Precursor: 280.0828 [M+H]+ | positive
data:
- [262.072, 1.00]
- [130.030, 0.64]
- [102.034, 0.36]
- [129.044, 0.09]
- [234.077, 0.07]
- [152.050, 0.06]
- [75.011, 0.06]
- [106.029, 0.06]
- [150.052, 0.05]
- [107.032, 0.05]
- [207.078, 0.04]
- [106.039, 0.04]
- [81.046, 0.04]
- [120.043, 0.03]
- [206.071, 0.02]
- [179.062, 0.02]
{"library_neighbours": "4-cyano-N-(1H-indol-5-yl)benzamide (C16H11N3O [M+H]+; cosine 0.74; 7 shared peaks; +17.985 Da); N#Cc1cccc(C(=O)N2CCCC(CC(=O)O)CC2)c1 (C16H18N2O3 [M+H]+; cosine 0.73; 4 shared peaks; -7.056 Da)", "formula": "C14H9N5O2", "smiles": "N#Cc1ccc(C(=O)Nc2nnc(-c3ccoc3)[nH]2)cc1", "instrument": "Bruker timsTOF Pro 2", "collision_energy": "40 eV", "ccs": "169.3"}
